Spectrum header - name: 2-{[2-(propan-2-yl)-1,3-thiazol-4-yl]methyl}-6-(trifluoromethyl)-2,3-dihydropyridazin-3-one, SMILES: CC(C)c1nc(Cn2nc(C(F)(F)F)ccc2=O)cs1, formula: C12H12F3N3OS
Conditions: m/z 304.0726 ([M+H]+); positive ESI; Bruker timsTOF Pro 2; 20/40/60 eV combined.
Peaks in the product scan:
mass: 70.065 70.995 140.053 142.050 304.073
I: 2 25 100 5 54
